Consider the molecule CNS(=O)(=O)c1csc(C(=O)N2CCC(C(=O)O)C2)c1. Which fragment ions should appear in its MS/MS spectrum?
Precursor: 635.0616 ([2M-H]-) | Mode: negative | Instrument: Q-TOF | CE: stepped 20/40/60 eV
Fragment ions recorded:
Large (above 30% of base peak): 175.985; 317.027
Medium (5-30%): 273.037
Small (below 5%): 91.980
CCS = 241.7
